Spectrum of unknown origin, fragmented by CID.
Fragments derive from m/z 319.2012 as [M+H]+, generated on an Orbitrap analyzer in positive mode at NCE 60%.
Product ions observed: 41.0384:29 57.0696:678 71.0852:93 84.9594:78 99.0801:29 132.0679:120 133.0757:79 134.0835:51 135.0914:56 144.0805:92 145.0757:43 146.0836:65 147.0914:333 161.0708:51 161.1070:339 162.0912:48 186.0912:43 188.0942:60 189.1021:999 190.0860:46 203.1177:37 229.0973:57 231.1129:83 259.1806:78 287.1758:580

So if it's [M+H]+, the molecule itself is 319.2012 - 1.0073 = 318.1939 Da.
Filtering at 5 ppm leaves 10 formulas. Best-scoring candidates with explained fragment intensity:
C8H24F2N8O3 -0.1 ppm, 65%
C18H26N2O3 -1.3 ppm, 97%
C11H26N8OS -3.5 ppm, 41%
With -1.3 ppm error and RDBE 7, C18H26N2O3 fits the fragments better than the alternatives.
Interpreting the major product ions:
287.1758 C17H23N2O2+, loss of methanol (CH4O)
231.1129 C13H15N2O2+, loss of C5H12O
189.1021 C11H13N2O+, loss of C7H14O2
161.1070 C10H13N2+, loss of C8H14O3
147.0914 C9H11N2+, loss of C9H16O3
144.0805 C10H10N+, loss of C8H17NO3
132.0679 C8H8N2+, loss of C10H19O3
71.0852 C5H11+, loss of C13H16N2O3
57.0696 C4H9+, loss of C14H18N2O3; butyl cation
Which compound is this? N-[1-(2-METHOXYETHYL)-2-OXO-1,2,3,4-TETRAHYDROQUINOLIN-6-YL]-3,3-DIMETHYLBUTANAMIDE, C18H26N2O3, SMILES COCCN1C(=O)CCc2cc(NC(=O)CC(C)(C)C)ccc21.
